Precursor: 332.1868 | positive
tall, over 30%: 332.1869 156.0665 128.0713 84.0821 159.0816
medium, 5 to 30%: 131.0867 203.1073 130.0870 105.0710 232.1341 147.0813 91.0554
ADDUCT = [M+H]+
NEUTRAL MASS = 331.1784
FORMULA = C19H25NO4
FRAGMENTS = 159.0816 C11H11O+; 156.0665 C7H10NO3+; 131.0867 C10H11+; 128.0713 C6H10NO2+; 84.0821 C5H10N+
SMILES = Cc1ccc(C2OCCCC2C(=O)N2CCC(C)(C(=O)O)C2)cc1
NAME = 3-methyl-1-[2-(4-methylphenyl)oxane-3-carbonyl]pyrrolidine-3-carboxylic acid
INSTRUMENT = Bruker timsTOF Pro 2
COLLISION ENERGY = stepped 20/40/60 eV
CCS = 180.7
